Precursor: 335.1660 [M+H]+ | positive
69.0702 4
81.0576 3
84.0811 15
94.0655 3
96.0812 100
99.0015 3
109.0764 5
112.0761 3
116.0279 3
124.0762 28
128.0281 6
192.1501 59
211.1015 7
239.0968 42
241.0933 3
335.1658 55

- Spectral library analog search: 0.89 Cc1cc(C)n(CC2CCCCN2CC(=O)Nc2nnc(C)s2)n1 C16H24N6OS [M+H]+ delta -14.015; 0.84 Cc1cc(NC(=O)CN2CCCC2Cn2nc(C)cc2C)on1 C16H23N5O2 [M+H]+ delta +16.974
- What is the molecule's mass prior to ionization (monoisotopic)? 334.1576
- Deduce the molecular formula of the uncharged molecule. C15H22N6OS
- Which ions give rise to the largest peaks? 239.0968 C10H15N4OS+, 192.1501 C11H18N3+, 124.0762 C7H10NO+, 96.0812 C6H10N+, 84.0811 C5H10N+
- Which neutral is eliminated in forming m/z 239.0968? C5H8N2
- 2D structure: Cc1cc(C)n(CC2CCCN2CC(=O)Nc2nnc(C)s2)n1
- MS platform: Bruker timsTOF Pro 2
- CE: 20/40/60 eV combined
- Collision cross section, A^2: 179.4
